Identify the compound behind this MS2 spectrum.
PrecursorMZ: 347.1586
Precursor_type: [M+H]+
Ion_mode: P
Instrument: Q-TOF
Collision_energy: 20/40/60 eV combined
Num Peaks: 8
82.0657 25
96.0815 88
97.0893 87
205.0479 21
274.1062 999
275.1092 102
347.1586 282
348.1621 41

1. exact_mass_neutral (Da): 346.1504
2. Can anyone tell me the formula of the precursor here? C16H22F3N2O3+
3. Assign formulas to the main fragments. 274.1062 C13H15F3NO2+; 97.0893 C6H11N+; 96.0815 C6H10N+
4. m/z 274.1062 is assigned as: C13H15F3NO2+
5. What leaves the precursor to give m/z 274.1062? C3H7NO
6. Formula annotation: C16H21F3N2O3
7. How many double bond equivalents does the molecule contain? 6
8. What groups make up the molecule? amide; tertiary amine; benzene ring; pyrrolidine; trifluoromethyl
9. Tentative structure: CN(C)C(=O)C1CCCN1CCOc1ccc(OC(F)(F)F)cc1
